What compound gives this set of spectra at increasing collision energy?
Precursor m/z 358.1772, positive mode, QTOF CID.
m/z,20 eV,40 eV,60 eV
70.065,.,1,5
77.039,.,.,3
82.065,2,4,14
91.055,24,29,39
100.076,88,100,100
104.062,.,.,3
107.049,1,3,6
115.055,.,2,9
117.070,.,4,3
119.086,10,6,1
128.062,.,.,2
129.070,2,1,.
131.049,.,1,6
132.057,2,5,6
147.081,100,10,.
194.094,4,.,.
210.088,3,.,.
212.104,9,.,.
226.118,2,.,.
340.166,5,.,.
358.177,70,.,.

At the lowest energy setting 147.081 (C10H11O+) is the base peak; at the highest, 100.076 (C5H10NO+) is.
Adduct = [M+H]+
Fragments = 147.081 C10H11O+; 100.076 C5H10NO+; 91.055 C7H7+; 82.065 C5H8N+
Formula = C19H23N3O4
Smiles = COc1ccccc1C1(NC(=O)c2coc(CN3CCC(O)C3)n2)CC1
Name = 2-{[(3S)-3-hydroxypyrrolidin-1-yl]methyl}-N-[1-(2-methoxyphenyl)cyclopropyl]-1,3-oxazole-4-carboxamide
